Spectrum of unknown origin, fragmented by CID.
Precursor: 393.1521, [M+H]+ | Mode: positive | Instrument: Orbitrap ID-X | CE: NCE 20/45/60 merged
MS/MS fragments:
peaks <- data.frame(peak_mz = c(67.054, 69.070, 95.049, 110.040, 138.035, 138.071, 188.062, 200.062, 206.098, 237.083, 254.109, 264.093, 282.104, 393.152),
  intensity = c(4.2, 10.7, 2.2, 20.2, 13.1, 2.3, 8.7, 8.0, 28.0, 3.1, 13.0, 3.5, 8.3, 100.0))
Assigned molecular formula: C22H18F2N4O. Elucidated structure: N#Cc1cnc2ccc(F)cc2c1N1CCC(C(=O)Nc2ccc(F)cc2)CC1. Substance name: 1-(3-cyano-6-fluoroquinolin-4-yl)-N-(4-fluorophenyl)piperidine-4-carboxamide.
